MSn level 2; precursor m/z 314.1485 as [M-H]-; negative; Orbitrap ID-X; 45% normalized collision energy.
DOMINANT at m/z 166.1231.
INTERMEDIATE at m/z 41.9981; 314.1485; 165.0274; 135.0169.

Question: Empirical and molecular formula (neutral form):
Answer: C15H20F3N3O
Question: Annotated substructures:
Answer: amide, imidazole, trifluoromethyl
Question: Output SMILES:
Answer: O=C(NCc1ncc(C(F)(F)F)[nH]1)C1CC1C1CCCCC1
